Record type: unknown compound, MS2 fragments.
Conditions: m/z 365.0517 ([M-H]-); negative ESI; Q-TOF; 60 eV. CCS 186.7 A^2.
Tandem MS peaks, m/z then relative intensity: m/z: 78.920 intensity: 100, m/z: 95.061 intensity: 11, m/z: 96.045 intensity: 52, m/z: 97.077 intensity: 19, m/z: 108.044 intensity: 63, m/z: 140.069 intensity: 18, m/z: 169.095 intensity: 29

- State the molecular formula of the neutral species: C16H19BrN2O3
- SMILES: CC1OC2(CCN(C(=O)Cc3ccc(Br)cc3)CC2)NC1=O
